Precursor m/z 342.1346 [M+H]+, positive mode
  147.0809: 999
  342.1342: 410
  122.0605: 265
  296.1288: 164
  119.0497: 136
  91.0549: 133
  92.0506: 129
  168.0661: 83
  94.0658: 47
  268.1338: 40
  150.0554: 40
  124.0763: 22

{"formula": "C19H19NO5", "smiles": "O=C(O)COc1cccc(NC(=O)Cc2ccc3c(c2)CCCO3)c1", "name": "2-{3-[2-(3,4-dihydro-2H-1-benzopyran-6-yl)acetamido]phenoxy}acetic acid", "instrument": "Bruker timsTOF Pro 2", "collision_energy": "20/40/60 eV combined", "ccs": "185.1"}
